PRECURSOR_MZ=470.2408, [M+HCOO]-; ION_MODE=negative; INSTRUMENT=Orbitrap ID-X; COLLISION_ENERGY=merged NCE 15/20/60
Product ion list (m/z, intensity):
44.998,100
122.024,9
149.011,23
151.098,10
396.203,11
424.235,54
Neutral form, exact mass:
425.2427
Formulas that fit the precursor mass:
C15H32F5N5O3 (+0.2 ppm), C23H31N5O3 (-0.2 ppm), C20H32FN5O4 (-2.9 ppm); 29 CHNOPSFCl formulas within 5 ppm
Molecular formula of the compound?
C23H31N5O3
Fragment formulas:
424.235 C23H30N5O3-; 396.203 C21H26N5O3-
RDBE:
11
Tentative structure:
CCCNc1cc(N2CCC(CCC(=O)Nc3ccc4c(c3)OCCO4)CC2)ncn1
